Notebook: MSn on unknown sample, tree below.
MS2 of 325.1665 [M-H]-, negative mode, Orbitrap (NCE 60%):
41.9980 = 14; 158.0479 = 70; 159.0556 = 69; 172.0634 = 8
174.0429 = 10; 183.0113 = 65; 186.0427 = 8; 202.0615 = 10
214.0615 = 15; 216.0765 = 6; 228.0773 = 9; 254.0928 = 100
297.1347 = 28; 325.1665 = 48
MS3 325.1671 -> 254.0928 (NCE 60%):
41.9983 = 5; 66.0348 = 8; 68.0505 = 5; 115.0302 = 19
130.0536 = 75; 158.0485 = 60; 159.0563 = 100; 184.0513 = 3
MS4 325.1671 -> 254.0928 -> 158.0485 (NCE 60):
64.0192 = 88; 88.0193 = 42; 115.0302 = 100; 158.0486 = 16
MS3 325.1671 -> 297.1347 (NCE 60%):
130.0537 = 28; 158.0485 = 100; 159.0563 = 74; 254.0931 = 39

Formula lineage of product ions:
C18H21N4O2- -(C4H9N)-> C14H12N3O2- -(C5H6NO)-> C9H6N2O-
C18H21N4O2- -(C2H4)-> C16H17N4O2-
formula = C18H22N4O2
smiles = Cc1ccc2c(=O)c(C(=O)N3CCC(N4CCCC4)C3)c[nH]c2n1
